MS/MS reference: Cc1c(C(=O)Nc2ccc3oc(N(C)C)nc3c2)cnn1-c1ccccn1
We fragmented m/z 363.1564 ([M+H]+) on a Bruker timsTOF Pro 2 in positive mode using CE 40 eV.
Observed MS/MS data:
78.034 6 <C5H4N+>; 117.058 5; 119.061 5 <C7H7N2+>; 145.040 6 <C8H5N2O+>; 160.087 22 <C9H10N3+>; 161.081 4 <C8H9N4+>
176.082 5 <C9H10N3O+>; 178.098 2 <C9H12N3O+>; 186.067 100 <C10H8N3O+>; 204.077 10 <C10H10N3O2+>; 363.157 2 <C19H19N6O2+>
Ion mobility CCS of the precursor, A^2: 198.6
